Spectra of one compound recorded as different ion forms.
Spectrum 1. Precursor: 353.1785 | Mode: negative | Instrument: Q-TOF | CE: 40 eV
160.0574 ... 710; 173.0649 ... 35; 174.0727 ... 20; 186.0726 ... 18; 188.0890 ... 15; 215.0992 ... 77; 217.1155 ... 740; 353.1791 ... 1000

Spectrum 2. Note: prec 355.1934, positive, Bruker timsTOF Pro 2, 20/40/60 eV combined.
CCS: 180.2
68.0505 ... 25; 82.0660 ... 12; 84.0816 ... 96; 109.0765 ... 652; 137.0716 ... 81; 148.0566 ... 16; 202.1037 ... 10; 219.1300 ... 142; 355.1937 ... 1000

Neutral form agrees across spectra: 354.1858 from 353.1785 as [M-H]-, 354.1861 from 355.1934 as [M+H]+.
Q: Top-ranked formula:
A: C20H23FN4O
Q: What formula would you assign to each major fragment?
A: from the [M+H]+ precursor, 219.1300 C13H16FN2+; 137.0716 C7H9N2O+; 109.0765 C6H9N2+; 84.0816 C5H10N+
Q: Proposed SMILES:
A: Cc1nn(C)cc1CC(=O)N1CCC(c2c[nH]c3ccc(F)cc23)CC1
